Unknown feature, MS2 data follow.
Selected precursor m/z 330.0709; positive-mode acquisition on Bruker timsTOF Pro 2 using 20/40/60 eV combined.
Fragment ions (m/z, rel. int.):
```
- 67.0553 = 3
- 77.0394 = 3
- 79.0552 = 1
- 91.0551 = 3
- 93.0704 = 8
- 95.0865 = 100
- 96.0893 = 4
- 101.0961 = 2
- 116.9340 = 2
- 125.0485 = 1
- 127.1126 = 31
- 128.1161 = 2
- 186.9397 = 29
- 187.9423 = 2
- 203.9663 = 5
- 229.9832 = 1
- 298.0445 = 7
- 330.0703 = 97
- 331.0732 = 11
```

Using [M+H]+, the arithmetic 330.0709 - 1.0073 gives 329.0636 Da for M.
Elemental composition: C14H20BrNO3, +2.9 ppm, RDBE 5.
Proposed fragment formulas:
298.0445 C13H17BrNO2+, loss of methanol (CH4O)
186.9397 C6H4BrO2+, loss of C8H17NO
127.1126 C8H15O+, loss of C6H6BrNO2
95.0865 C7H11+, loss of C7H10BrNO3
93.0704 C7H9+, loss of C7H12BrNO3
Here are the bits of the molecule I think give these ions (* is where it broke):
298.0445 *C1(C)CC(NC(=O)c2cc(Br)oc2C)C1(C)C
186.9397 *C(=O)c1cc(Br)oc1C
127.1126 *C1CC(C)(OC)C1(C)C
95.0865 *C1CC(*)(C)C1(C)C
Best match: 5-bromo-N-(3-methoxy-2,2,3-trimethylcyclobutyl)-2-methylfuran-3-carboxamide (C14H20BrNO3), SMILES COC1(C)CC(NC(=O)c2cc(Br)oc2C)C1(C)C
